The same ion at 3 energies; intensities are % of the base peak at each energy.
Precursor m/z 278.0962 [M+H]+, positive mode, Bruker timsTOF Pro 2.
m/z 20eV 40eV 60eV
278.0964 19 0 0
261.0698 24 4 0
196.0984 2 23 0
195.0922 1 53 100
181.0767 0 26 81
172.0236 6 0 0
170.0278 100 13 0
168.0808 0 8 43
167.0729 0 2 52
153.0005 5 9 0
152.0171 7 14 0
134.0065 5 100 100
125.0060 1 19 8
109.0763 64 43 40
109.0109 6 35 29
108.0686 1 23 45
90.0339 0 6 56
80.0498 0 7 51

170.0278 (C7H8NO2S+) rules the low-energy spectrum, and 134.0065 (C7H4NS+) rules the high-energy one.
Write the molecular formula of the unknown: C13H15N3O2S. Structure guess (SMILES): Cc1ccncc1NS(=O)(=O)c1ccccc1CN.
